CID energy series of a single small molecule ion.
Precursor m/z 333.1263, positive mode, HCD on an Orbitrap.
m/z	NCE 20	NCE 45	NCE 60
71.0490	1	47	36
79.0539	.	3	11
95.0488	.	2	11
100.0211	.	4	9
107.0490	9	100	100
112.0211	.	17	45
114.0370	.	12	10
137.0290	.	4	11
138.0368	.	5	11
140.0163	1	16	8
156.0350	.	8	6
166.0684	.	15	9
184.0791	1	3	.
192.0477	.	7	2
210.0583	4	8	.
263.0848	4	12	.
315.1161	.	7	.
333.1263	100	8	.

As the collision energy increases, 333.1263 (C17H21N2O3S+) gives way to 107.0490 (C7H7O+) as the dominant ion.
- What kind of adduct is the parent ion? [M+H]+
- Key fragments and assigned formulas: 263.0848 C13H15N2O2S+, 166.0684 C9H12NS+, 140.0163 C6H6NOS+, 138.0368 C7H8NS+, 137.0290 C7H7NS+, 114.0370 C5H8NS+, 112.0211 C5H6NS+, 107.0490 C7H7O+
- Formula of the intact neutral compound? C17H20N2O3S
- What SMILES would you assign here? Cc1nc(C2CCCOC2)sc1C(=O)NCc1cccc(O)c1
- What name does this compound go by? N-[(3-hydroxyphenyl)methyl]-4-methyl-2-(oxan-3-yl)-1,3-thiazole-5-carboxamide
